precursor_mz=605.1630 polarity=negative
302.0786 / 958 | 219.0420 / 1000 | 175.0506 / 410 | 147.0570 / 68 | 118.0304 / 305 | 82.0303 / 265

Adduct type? [2M-H]-. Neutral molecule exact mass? 303.0855. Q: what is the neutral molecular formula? C14H13N3O5. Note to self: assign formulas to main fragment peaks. 302.0786 C14H12N3O5-, 175.0506 C9H7N2O2-, 147.0570 C8H7N2O-, 118.0304 C7H4NO-, 82.0303 C4H4NO-. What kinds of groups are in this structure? carboxylic acid; amide; benzene ring. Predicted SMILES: C(=O)(NCC(=O)O)c1cccc(NC(=O)c2cc(C)on2)c1. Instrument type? Bruker timsTOF Pro 2. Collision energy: 20/40/60 eV combined. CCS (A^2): 245.9.
